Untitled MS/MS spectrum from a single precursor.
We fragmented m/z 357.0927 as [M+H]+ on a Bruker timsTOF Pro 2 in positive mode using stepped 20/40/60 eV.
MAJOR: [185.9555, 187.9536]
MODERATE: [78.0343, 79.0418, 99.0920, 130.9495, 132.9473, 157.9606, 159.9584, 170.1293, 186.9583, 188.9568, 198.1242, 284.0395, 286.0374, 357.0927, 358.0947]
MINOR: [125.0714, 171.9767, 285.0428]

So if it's [M+H]+, the molecule itself is 357.0927 - 1.0073 = 356.0854 Da.
The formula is C14H21BrN4O2 (+1.8 ppm, RDBE 6).
What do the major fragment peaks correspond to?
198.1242 C9H16N3O2+, loss of C5H6BrN
185.9555 C6H5BrNO+, loss of C8H17N3O
170.1293 C8H16N3O+, loss of C6H6BrNO
157.9606 C5H5BrN+, loss of C9H17N3O2
99.0920 C5H11N2+, loss of C9H11BrN2O2
Parts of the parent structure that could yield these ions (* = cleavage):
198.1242 *C(=O)N1CCN(CC(=O)NCC)CC1
185.9555 *C(=O)c1cc(Br)cn1C
170.1293 *N1CCN(CC(=O)NCC)CC1
157.9606 *c1cc(Br)cn1C
Assigned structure CCNC(=O)CN1CCN(C(=O)c2cc(Br)cn2C)CC1; molecular formula C14H21BrN4O2.
